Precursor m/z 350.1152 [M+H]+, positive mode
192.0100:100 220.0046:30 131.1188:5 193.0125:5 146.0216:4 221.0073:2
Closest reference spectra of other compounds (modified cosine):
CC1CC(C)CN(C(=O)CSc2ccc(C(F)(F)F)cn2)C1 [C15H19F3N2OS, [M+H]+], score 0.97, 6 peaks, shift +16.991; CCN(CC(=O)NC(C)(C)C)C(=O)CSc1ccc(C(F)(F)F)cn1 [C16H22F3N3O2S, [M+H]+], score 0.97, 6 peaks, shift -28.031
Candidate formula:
C14H18F3N3O2S
Determine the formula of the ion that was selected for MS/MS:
C14H19F3N3O2S+
SMILES:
CCNC(=O)CN(CC)C(=O)CSc1ccc(C(F)(F)F)cn1
MS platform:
Bruker timsTOF Pro 2
Energy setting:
40 eV
Collision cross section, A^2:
175.3
